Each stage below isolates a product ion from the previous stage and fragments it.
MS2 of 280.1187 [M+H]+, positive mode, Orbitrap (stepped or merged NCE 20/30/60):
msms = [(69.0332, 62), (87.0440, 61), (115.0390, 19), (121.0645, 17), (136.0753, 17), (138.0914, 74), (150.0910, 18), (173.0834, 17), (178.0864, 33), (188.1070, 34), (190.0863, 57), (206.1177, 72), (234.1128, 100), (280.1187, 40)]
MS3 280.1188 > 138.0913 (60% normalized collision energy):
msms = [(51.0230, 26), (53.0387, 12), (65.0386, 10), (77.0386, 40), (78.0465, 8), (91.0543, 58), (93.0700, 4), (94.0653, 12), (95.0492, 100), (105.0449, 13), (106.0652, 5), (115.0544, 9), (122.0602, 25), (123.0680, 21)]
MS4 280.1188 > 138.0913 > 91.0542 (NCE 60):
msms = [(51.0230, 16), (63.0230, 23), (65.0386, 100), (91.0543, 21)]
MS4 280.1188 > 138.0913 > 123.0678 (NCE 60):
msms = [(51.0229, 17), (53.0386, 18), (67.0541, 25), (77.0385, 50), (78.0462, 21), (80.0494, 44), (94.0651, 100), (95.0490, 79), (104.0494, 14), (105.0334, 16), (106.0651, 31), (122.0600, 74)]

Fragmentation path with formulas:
C14H18NO5+ -(C6H6O4)-> C8H12NO+ -(CH5NO)-> C7H7+
C14H18NO5+ -(C6H6O4)-> C8H12NO+ -(CH3)-> C7H9NO+
1. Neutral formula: C14H17NO5
2. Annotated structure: Cc1ccc(NC(=O)C2CCC(C(=O)O)O2)c(C)c1O
